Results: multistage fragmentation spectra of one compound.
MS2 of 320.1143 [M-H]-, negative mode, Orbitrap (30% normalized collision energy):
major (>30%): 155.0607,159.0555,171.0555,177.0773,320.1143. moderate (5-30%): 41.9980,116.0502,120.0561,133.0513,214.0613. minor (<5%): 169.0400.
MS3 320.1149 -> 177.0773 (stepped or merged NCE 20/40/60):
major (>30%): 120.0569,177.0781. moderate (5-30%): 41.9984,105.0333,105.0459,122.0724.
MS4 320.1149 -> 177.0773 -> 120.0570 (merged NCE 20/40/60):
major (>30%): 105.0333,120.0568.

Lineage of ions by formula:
C17H14N5O2- -(C9H5NO)-> C8H9N4O- -(C2H3NO)-> C6H6N3-
formula: C17H15N5O2
smiles: Cn1cccc1-c1noc(CNC(=O)c2ccc3[nH]ccc3c2)n1
